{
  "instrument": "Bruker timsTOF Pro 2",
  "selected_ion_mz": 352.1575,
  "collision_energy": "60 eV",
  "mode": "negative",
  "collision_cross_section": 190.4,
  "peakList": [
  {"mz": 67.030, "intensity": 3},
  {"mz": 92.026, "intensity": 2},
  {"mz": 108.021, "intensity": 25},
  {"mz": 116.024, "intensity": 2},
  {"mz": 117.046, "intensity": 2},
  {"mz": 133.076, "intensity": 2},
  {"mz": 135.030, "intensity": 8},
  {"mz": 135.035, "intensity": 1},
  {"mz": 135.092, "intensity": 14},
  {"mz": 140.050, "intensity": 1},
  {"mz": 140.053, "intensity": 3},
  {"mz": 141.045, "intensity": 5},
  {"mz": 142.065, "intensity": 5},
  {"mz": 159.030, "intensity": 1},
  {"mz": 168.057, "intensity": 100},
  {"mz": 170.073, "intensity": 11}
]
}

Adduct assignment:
[M-H]-
What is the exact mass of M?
353.1652
Q: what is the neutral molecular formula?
C19H20FN5O
Product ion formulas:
170.073 C10H8N3-, 168.057 C10H6N3-, 142.065 C10H8N-, 135.092 C8H11N2-, 108.021 C4H2N3O-
What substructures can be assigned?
amide; benzene ring; pyrazole; aryl fluoride
Suggested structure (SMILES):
O=C(Nc1ccnn1Cc1ccccc1F)c1ccn(C2CCCC2)n1
